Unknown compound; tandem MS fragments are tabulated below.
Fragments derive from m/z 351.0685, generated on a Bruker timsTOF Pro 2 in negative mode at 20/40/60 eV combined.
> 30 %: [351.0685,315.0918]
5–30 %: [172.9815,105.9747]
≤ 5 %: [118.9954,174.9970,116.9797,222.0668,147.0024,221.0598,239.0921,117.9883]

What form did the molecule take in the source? [M-H]-. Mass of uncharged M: 352.0761. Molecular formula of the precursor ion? C15H16ClN4O2S-. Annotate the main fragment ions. 315.0918 C15H15N4O2S-; 172.9815 C8HN2OS-. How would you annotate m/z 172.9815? C8HN2OS-. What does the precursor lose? ClH (hydrogen chloride) to 315.0918. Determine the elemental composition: C15H17ClN4O2S. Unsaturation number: 9. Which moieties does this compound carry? amide, piperidine, thiophene, pyrazole, aryl chloride. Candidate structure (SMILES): CC(=O)NC1CCN(C(=O)c2c[nH]nc2-c2ccc(Cl)s2)CC1.
